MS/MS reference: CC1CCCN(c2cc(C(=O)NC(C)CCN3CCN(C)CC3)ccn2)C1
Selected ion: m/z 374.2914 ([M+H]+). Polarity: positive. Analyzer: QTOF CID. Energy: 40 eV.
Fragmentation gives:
274.192	100	C16H24N3O+
203.119	90	C12H15N2O+
175.124	23	C11H15N2+
246.161	6	C14H20N3O+
374.291	3	C21H36N5O+
148.113	3
220.145	3	C12H18N3O+
113.108	3	C6H13N2+
